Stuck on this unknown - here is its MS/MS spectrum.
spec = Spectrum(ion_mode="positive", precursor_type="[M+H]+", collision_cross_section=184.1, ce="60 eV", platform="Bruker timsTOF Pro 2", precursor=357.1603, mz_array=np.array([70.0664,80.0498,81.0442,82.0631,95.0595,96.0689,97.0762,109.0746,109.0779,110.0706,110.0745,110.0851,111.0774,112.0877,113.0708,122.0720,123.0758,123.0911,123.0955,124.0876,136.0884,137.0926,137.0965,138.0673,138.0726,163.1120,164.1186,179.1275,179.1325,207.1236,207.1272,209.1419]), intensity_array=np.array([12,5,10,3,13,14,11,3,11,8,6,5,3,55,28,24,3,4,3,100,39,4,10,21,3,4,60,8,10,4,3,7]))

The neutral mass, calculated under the [M+H]+ assumption, is 357.1603 - 1.0073 = 356.1530 Da.
Accurate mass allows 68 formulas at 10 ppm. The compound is C15H24N4O4S (+3.4 ppm, 6 rings plus double bonds).
Main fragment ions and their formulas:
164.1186 C9H14N3+, loss of C6H11NO4S
136.0884 C7H10N3+, loss of C8H15NO4S
124.0876 C6H10N3+, loss of C9H15NO4S
113.0708 C5H9N2O+, loss of C10H16N2O3S
112.0877 C5H10N3+, loss of C10H15NO4S
Q: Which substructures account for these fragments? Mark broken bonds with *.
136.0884 *CCN(*)c1cc(C)nn1C
124.0876 *CN(*)c1cc(C)nn1C
113.0708 *NC1CCCN(*)C1=O
112.0877 *N(*)c1cc(C)nn1C
The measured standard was N-[1-(1,3-dimethyl-1H-pyrazol-5-yl)-2-oxopiperidin-3-yl]oxane-4-sulfonamide (C15H24N4O4S), SMILES Cc1cc(N2CCCC(NS(=O)(=O)C3CCOCC3)C2=O)n(C)n1.
FYI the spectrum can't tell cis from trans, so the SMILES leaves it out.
